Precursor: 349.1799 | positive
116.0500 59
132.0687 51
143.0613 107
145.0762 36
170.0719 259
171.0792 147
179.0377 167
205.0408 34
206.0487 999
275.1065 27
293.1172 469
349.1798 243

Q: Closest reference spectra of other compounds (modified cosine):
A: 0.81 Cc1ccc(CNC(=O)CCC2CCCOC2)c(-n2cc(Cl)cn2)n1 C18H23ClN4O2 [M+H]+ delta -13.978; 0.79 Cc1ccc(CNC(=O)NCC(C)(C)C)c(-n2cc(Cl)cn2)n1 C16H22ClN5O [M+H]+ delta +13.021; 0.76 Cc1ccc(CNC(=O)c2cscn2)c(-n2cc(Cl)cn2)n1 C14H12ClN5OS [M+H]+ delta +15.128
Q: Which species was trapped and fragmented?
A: [M+H]+
Q: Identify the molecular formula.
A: C18H25ClN4O
Q: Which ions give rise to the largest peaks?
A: 293.1172 C14H18ClN4O+; 206.0487 C10H9ClN3+; 170.0719 C10H8N3+; 132.0687 C8H8N2+; 116.0500 C8H6N+
Q: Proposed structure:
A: Cc1ccc(CNC2CC(C)(C)OC2(C)C)c(-n2cc(Cl)cn2)n1
Q: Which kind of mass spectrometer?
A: Bruker timsTOF Pro 2
Q: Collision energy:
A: 20/40/60 eV combined
